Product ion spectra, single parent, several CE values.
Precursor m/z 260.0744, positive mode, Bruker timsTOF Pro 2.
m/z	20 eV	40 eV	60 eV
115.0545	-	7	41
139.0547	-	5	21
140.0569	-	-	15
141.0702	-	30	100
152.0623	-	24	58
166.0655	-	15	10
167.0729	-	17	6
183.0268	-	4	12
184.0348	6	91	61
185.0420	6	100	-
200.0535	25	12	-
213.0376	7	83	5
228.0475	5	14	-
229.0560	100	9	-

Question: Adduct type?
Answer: [M+H]+
Question: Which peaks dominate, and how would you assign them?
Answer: 229.0560 C13H11NOS+, 228.0475 C13H10NOS+, 213.0376 C13H9OS+, 200.0535 C12H10NS+, 185.0420 C12H9S+, 184.0348 C12H8S+, 183.0268 C12H7S+
Question: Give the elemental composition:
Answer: C14H13NO2S
Question: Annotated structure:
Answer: CONC(=O)c1cc2c(s1)-c1ccccc1CC2
